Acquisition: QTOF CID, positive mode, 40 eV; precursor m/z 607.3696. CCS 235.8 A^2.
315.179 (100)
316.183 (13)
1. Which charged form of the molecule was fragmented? [2M+Na]+
2. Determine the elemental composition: C15H24N4O2
3. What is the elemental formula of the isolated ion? C30H48N8NaO4+
